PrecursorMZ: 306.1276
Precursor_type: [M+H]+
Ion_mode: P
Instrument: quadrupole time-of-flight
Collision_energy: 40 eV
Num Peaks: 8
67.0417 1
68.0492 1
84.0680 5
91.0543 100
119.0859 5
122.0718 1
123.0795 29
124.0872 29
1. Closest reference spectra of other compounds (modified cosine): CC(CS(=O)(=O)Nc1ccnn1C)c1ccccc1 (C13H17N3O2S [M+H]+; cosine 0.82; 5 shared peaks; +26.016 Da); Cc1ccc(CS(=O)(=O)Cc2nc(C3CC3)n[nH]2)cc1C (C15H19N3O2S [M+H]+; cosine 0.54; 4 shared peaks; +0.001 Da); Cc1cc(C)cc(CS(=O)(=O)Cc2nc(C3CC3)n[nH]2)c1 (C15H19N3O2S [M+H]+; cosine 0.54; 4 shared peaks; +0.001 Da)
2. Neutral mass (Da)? 305.1198
3. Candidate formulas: C15H16F5N (+0.1 ppm), C15H19N3O2S (+1.7 ppm), C17H17F2NO2 (-7.9 ppm), C13H18F3N3S (+9.7 ppm); 39 CHNOPSFCl formulas within 10 ppm
4. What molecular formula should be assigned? C15H19N3O2S
5. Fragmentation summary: 124.0872 C6H10N3+; 119.0859 C9H11+; 91.0543 C7H7+
6. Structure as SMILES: n1c(C2CC2)n[nH]c1CS(=O)(=O)C(CC)c1ccccc1
